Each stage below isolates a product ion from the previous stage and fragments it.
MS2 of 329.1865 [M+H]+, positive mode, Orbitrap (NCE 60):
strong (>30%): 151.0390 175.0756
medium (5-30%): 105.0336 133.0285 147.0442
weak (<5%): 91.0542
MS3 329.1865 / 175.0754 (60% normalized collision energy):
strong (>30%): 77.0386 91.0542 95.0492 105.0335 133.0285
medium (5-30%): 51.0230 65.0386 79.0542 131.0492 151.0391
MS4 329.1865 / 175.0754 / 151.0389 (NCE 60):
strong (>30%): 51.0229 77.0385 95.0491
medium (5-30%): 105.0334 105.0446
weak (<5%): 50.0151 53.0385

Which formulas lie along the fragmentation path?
C19H25N2O3+, minus C8H14N2O gives C11H11O2+
Question: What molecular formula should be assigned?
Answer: C19H24N2O3
Question: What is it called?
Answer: 8-(3,3-dimethyl-2,3-dihydro-1-benzofuran-7-carbonyl)-2,8-diazaspiro[4.5]decan-3-one
Question: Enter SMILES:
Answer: O=C(c1cccc2c1OCC2(C)C)N1CCC2(CC1)CNC(=O)C2
